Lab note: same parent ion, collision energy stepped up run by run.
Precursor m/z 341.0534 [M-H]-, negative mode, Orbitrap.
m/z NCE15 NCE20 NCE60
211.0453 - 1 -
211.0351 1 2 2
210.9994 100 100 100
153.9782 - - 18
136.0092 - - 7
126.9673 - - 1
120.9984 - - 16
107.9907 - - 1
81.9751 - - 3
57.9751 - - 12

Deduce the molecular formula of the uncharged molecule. C16H14N4OS2
SMILES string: Cc1cc2c(=O)n(C)c(SCc3nc4ccccc4[nH]3)nc2s1
